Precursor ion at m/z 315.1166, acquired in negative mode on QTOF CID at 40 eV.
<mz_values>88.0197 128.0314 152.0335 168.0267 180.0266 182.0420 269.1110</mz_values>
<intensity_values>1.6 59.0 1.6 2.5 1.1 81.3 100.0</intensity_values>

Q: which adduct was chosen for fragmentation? [M+HCOO]-. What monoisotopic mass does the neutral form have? 270.1180. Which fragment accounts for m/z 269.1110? C13H15F2N2O2-. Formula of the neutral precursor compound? C13H16F2N2O2. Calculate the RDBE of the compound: 6. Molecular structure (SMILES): c1(F)cc(NC(=O)CCN2CCOCC2)ccc1F.
